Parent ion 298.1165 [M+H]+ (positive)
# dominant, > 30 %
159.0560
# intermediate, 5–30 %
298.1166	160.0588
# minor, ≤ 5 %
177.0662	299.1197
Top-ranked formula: C14H14F3N3O
Precursor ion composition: C14H15F3N3O+
Can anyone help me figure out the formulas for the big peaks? 159.0560 C9H7N2O+
List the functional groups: amide; pyridine; imidazole; trifluoromethyl
Write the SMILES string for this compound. Cc1ccn2cc(C(=O)N(CC(F)(F)F)C3CC3)nc2c1
Identify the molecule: N-cyclopropyl-7-methyl-N-(2,2,2-trifluoroethyl)imidazo[1,2-a]pyridine-2-carboxamide
Which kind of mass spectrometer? Bruker timsTOF Pro 2
CE: 20 eV
CCS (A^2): 164.3
